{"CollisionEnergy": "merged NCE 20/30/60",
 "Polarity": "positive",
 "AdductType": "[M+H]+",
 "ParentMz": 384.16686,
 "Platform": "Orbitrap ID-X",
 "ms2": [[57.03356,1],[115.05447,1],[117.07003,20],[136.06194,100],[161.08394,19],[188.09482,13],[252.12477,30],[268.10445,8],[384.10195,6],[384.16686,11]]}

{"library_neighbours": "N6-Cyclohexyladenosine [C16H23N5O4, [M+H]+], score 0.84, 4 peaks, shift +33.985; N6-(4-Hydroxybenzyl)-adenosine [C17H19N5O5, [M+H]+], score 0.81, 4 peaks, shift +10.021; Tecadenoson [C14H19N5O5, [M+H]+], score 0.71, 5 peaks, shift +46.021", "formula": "C19H21N5O4", "class": "Nucleosides, nucleotides, and analogues / Purine nucleosides", "smiles": "OCC1OC(n2cnc3c(NC4CCc5ccccc54)ncnc32)C(O)C1O"}
